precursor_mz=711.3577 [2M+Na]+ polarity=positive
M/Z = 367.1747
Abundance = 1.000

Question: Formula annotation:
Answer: C18H24N4O3
Question: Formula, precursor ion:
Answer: C36H48N8NaO6+
Question: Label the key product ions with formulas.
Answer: 367.1747 C18H24N4NaO3+
Question: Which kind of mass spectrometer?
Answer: Bruker timsTOF Pro 2
Question: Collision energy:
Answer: 40 eV
Question: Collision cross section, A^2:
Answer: 262.6
